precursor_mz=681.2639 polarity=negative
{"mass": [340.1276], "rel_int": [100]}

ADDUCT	[2M-H]-
NEUTRAL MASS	341.1351
FORMULA	C16H18F3N3O2
FRAGMENTS	340.1276 C16H17F3N3O2-
INSTRUMENT	Bruker timsTOF Pro 2
COLLISION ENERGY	40 eV
CCS	238.6
